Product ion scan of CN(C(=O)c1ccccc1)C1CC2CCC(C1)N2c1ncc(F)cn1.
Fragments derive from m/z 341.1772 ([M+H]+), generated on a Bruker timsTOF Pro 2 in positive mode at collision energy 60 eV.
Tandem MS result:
77.040 <27>
87.036 <7>
91.055 <24>
93.070 <11> (C7H9+)
97.020 <22> (C4H2FN2+)
99.035 <12> (C4H4FN2+)
105.034 <12> (C7H5O+)
114.047 <46> (C4H5FN3+)
124.031 <9> (C5H3FN3+)
126.047 <70> (C5H5FN3+)
137.052 <11> (C7H6FN2+)
138.047 <21> (C6H5FN3+)
150.047 <8> (C7H5FN3+)
151.067 <6> (C8H8FN2+)
152.063 <40> (C7H7FN3+)
163.054 <10>
164.062 <43> (C8H7FN3+)
176.063 <11> (C9H7FN3+)
178.078 <100> (C9H9FN3+)
206.109 <3> (C11H13FN3+)
